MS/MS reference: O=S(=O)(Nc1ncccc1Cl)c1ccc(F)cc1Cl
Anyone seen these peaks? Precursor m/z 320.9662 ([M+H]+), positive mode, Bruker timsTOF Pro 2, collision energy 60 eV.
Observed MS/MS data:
{93.0453, int 93 / 99.9952, int 7 / 101.0032, int 81 / 108.9845, int 15 "C6H2Cl+" / 116.9908, int 12 / 128.0141, int 100 / 128.9908, int 24 "C6H3ClF+" / 220.0208, int 9}
